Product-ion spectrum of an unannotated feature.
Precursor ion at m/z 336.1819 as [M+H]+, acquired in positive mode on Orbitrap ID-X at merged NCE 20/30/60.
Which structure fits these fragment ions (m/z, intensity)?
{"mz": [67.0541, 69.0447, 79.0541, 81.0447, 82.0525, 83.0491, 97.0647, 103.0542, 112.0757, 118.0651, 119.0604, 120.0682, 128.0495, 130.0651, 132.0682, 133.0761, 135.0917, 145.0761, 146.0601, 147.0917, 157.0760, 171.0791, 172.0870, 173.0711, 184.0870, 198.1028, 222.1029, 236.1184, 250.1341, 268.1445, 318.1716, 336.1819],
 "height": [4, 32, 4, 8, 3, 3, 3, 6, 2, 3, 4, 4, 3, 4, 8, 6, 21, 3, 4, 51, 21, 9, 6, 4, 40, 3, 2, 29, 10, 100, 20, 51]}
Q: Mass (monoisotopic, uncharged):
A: 335.1746
Q: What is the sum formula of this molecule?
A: C19H21N5O
Q: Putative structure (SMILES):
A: n1cc[nH]c1C(O)C1CCN(c2cnc(-c3ccccc3)cn2)CC1
